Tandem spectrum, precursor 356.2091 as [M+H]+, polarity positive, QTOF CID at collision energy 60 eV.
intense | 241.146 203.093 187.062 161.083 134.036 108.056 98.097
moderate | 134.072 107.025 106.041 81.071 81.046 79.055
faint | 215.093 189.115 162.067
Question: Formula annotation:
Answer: C19H25N5O2
Question: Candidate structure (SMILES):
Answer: CC(=O)NC(C(=O)Nc1ccc2nnc(C3CCC3)n2c1)C1CCCC1
